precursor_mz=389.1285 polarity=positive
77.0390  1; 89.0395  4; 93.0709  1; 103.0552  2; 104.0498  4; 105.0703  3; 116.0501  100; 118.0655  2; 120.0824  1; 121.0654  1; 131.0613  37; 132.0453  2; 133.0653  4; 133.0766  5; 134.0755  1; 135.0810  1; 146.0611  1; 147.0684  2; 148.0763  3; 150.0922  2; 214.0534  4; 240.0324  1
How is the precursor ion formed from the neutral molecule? [M+H]+
Candidate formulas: C18H20N4O4S (+1.8 ppm), C19H21N2O5P (+6.2 ppm), C14H16N10O2S (+8.7 ppm); 151 CHNOPSFCl formulas within 10 ppm
From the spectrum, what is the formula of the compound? C18H20N4O4S
Annotated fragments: 214.0534 C9H12NO3S+, 133.0766 C8H9N2+, 133.0653 C9H9O+, 131.0613 C8H7N2+, 116.0501 C8H6N+
Fragment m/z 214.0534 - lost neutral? C9H9N3O
Molecular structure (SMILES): COc1ccc(CCNC(=O)NCc2ccc(C#N)cc2)cc1S(N)(=O)=O
MS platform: Bruker timsTOF Pro 2
Collision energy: 40 eV
CCS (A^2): 184.6
